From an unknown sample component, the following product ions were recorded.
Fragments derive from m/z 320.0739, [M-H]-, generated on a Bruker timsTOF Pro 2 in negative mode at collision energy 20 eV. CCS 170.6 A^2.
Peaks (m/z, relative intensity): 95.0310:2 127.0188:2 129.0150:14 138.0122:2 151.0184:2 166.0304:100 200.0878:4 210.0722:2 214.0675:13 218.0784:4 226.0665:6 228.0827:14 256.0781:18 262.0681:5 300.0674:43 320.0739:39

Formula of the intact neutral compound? C16H13F2NO4
Top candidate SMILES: O=C(COc1ccc(F)cc1F)NCc1cccc(C(=O)O)c1
